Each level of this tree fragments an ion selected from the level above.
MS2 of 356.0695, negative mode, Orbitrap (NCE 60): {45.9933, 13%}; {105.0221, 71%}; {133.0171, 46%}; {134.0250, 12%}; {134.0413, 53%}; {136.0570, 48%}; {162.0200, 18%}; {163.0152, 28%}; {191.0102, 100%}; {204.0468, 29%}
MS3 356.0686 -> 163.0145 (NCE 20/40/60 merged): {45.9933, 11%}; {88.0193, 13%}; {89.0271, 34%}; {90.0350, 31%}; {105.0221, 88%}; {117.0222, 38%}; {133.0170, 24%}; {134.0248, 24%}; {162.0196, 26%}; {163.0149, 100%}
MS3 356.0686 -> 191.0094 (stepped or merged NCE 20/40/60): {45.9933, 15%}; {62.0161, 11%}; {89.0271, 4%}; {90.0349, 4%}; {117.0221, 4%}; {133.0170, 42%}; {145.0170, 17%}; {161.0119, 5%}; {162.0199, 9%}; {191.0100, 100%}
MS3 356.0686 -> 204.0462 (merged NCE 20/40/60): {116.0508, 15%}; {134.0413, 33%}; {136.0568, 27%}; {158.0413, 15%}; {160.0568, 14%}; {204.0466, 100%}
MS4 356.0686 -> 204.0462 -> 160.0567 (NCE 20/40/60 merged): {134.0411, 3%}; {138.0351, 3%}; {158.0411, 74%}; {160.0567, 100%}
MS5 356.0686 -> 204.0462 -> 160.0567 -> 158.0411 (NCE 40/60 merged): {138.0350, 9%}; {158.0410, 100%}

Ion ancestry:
C17H11FN3O5- -(C10H8FNO2)-> C7H3N2O3-
C17H11FN3O5- -(C9H8FNO)-> C8H3N2O4-
1. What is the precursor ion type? [M-H]-
2. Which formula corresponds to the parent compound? C17H12FN3O5
3. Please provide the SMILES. O=C(Cn1c(=O)oc2cc([N+](=O)[O-])ccc21)N1CCc2ccc(F)cc21
